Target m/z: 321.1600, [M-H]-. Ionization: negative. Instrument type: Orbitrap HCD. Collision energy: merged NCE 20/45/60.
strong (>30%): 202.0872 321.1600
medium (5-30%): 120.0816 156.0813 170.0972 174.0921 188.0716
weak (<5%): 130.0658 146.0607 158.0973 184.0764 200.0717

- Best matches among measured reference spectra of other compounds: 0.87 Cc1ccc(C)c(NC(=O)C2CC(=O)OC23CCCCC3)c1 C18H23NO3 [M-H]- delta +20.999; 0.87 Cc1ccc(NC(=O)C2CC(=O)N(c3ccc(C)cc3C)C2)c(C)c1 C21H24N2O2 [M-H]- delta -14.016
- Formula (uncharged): C20H22N2O2
- Can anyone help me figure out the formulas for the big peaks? 202.0872 C12H12NO2-, 200.0717 C12H10NO2-, 188.0716 C11H10NO2-, 184.0764 C12H10NO-, 174.0921 C11H12NO-, 170.0972 C12H12N-, 156.0813 C11H10N-, 120.0816 C8H10N-
- Enter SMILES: Cc1cccc(C)c1NC(=O)C1CC(=O)N(Cc2ccccc2)C1
